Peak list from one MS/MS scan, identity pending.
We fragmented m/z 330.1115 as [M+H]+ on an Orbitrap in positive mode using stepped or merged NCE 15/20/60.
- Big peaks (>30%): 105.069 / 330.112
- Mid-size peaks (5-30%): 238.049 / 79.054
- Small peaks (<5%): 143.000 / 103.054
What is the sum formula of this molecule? C16H16ClN5O
In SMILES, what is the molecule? Cc1ccccc1Cn1cc(NC(=O)c2nn(C)cc2Cl)cn1
